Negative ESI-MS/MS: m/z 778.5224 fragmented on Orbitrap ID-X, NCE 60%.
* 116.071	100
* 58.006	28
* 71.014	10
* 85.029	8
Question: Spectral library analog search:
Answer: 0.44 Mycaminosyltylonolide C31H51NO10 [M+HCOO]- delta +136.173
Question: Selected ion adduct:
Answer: [M+HCOO]-
Question: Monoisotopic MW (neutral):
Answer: 733.5241
Question: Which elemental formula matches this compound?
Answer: C41H71N3O8
Question: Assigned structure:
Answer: CCC1OC(=O)CC(O)C(C)C(OC2OC(C)C(O)C(N(C)C)C2O)C(CCN2CCCCC2)CC(C)C(=O)C=CC(C)=CC1CN1CCCCC1
Question: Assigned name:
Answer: Tildipirosin
